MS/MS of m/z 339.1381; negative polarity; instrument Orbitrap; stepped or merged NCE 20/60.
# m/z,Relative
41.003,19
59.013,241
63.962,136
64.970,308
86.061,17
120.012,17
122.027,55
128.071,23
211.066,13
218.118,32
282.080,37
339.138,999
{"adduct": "[M-H]-", "neutral_mass": "340.1457", "formula": "C16H24N2O4S", "fragments": "282.080 C13H16NO4S-, 218.118 C13H16NO2-, 122.027 C3H8NO2S-, 64.970 HO2S-, 63.962 O2S-", "smiles": "CCCNS(=O)(=O)c1ccc(CCC(=O)N2CCOCC2)cc1"}
